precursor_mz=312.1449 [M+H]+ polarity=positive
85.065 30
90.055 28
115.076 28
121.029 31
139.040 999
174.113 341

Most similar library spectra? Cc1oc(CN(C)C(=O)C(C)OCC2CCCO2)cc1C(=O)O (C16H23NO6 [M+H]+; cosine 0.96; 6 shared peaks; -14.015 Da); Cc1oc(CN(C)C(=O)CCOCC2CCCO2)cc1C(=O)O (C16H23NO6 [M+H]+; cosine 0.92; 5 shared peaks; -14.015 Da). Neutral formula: C15H21NO6. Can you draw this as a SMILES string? Cc1oc(CN(C)C(=O)COCC2CCCO2)cc1C(=O)O. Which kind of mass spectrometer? Bruker timsTOF Pro 2. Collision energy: 20 eV. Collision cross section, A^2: 173.6.
